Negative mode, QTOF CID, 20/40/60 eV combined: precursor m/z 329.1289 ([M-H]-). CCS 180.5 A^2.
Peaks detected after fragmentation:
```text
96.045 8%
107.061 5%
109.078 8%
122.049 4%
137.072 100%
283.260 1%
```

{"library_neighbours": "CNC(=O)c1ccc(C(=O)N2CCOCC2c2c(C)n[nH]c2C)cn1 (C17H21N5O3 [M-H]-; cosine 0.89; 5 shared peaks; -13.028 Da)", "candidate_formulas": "C13H22N4O4S (0.0 ppm), C8H23ClN8O2S (+2.6 ppm), C14H18N8S (-4.1 ppm), C14H23N2O5P (+5.2 ppm), C9H21F2N6O3P (-5.8 ppm); 56 CHNOPSFCl formulas within 10 ppm", "formula": "C13H22N4O4S", "rdbe": "5", "smiles": "Cc1n[nH]c(C)c1C1COCCN1C(=O)CN(C)S(C)(=O)=O"}
